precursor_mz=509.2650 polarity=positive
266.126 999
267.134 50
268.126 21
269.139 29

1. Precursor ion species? [2M+Na]+
2. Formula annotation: C14H17N3O
3. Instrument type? Bruker timsTOF Pro 2
4. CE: 20 eV
5. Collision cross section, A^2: 232.5
